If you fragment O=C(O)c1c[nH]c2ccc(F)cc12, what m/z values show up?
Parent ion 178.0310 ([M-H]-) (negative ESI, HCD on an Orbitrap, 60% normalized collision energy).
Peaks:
large: 114.0343 [C8H4N-], 134.0404 | medium: 64.0187 | small: 50.0031
